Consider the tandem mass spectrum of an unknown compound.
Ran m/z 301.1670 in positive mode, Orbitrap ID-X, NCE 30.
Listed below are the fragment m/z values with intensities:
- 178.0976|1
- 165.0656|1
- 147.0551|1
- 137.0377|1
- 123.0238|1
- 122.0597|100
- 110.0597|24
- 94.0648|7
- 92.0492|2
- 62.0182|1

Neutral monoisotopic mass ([M+H]+): 301.1670 - 1.0073 = 300.1597 Da
Mass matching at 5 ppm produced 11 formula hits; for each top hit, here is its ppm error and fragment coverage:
C13H21FN4O3 -0.2 ppm, 98%
C9H20N10S +1.4 ppm, 7%
C14H25N2O3P -1.9 ppm, 97%
C15H25ClN2O2 -2.4 ppm, 96%
C16H20N4O2 +3.7 ppm, 98%
Coverage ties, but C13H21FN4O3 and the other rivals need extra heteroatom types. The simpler C16H20N4O2 is right (+3.7 ppm; RDBE 9).
Observed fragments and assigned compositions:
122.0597 C7H8NO+, loss of C9H13N3O
110.0597 C6H8NO+, loss of C10H13N3O
94.0648 C6H8N+, loss of C10H13N3O2
Structural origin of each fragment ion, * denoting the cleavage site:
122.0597 *Cc1cccnc1OC
110.0597 *c1cccnc1OC
94.0648 *Cc1cccnc1*
Thus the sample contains N-[(2-METHOXYPYRIDIN-3-YL)METHYL]-N-METHYL-4,5,6,7-TETRAHYDRO-1H-INDAZOLE-3-CARBOXAMIDE (C16H20N4O2), drawn as COc1ncccc1CN(C)C(=O)c1n[nH]c2c1CCCC2.
